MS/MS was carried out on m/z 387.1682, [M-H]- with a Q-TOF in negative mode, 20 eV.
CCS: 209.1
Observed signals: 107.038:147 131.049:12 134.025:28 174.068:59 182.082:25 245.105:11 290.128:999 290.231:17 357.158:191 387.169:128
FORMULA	C19H24N4O5
SMILES	Cc1nc(COc2ccc(NC(=O)C(C)NC(=O)C3CCOCC3)cc2)no1
